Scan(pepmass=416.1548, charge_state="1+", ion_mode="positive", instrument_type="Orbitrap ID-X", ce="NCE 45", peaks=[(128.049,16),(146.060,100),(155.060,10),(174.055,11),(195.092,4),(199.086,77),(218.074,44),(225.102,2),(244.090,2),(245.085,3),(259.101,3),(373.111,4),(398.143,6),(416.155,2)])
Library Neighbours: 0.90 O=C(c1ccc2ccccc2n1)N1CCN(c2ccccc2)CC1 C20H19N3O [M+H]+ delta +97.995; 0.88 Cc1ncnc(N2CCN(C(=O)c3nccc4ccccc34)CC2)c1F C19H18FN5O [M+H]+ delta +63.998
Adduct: [M+H]+
Formula: C23H21N5OS
Fragments: 218.074 C11H12N3S+, 199.086 C12H11N2O+, 128.049 C9H6N+
Name: 2-{4-[5-(4-METHYL-1,3-THIAZOL-2-YL)PYRIDIN-2-YL]PIPERAZINE-1-CARBONYL}QUINOLINE
Smiles: c1(C)csc(-c2ccc(N3CCN(C(=O)c4ccc5ccccc5n4)CC3)nc2)n1
